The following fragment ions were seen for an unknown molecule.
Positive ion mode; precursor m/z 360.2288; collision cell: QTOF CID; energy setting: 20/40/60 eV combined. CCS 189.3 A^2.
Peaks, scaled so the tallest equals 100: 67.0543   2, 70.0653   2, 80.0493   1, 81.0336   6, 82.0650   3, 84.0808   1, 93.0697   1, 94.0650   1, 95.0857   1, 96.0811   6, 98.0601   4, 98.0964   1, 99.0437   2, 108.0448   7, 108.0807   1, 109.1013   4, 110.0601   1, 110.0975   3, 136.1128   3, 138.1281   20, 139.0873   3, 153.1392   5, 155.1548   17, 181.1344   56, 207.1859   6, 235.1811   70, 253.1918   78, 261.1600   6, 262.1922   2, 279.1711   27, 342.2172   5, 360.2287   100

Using [M+H]+, the arithmetic 360.2288 - 1.0073 gives 359.2215 Da for M.
Note: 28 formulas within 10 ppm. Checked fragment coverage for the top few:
C13H29N9OS -0.2 ppm, 99%
C20H29N3O3 +1.8 ppm, 100%
C15H30ClN7O +4.1 ppm, 99%
C14H30N7O2P +4.6 ppm, 100%
C13H26FN9O2 +6.1 ppm, 100%
Candidate C20H29N3O3 preferred (+1.8 ppm, RDBE 8); candidates such as C14H30N7O2P achieve the same coverage only with more heteroatom kinds.
Explaining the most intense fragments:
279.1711 C15H23N2O3+, loss of C5H7N
253.1918 C14H25N2O2+, loss of C6H5NO
235.1811 C14H23N2O+, loss of C6H7NO2
181.1344 C10H17N2O+, loss of C10H13NO2
155.1548 C9H19N2+, loss of C11H11NO3
138.1281 C9H16N+, loss of C11H14N2O3
108.0448 C6H6NO+, loss of C14H24N2O2
Identified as Cc1cc[nH]c1C(=O)N1CCC2(CC1)CC(C)N(C(=O)C1CC(O)C1)C2 (molecular formula C20H29N3O3).
